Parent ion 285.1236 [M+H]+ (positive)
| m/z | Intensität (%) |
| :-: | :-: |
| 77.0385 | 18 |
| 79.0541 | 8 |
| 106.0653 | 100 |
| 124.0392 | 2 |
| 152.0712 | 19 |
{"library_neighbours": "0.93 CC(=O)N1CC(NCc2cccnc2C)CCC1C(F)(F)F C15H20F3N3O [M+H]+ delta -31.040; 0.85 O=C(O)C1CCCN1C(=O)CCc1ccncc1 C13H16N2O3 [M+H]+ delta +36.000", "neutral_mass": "284.1161", "formula": "C16H16N2O3", "smiles": "O=C(CNc1ccccc1)Nc1cccc2c1OCCO2", "name": "N-(2,3-dihydro-1,4-benzodioxin-5-yl)-2-(phenylamino)acetamide", "instrument": "Bruker timsTOF Pro 2", "collision_energy": "stepped 20/40/60 eV", "ccs": "166.9"}
